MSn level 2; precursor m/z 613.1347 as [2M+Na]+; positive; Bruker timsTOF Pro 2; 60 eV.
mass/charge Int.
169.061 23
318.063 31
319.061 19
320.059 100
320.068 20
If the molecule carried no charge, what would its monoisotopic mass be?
295.0724
Which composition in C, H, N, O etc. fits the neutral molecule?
C13H14ClN3O3
Annotated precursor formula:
C26H28Cl2N6NaO6+
Q: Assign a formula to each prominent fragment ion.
169.061 C7H9N2O3+
Detected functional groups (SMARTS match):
amide; imide; urea; benzene ring; aryl chloride
SMILES:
CN1CC(=O)N(CCC(=O)Nc2cccc(Cl)c2)C1=O
